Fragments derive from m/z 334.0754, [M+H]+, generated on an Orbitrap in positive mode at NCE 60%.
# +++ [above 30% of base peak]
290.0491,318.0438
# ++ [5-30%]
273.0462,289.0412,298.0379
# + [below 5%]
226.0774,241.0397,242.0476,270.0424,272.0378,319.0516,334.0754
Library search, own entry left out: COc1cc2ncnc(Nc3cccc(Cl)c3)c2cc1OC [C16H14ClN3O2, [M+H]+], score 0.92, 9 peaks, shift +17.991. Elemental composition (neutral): C16H13ClFN3O2. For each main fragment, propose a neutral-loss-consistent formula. 319.0516 C15H11ClFN3O2+, 318.0438 C15H10ClFN3O2+, 298.0379 C15H9ClN3O2+, 290.0491 C14H10ClFN3O+, 270.0424 C14H9ClN3O+. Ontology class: Benzodiazines. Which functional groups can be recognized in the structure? methoxy; aniline nitrogen; benzene ring; pyrimidine; aryl fluoride; aryl chloride. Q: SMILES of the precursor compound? COc1cc2ncnc(Nc3ccc(Cl)cc3F)c2cc1OC.
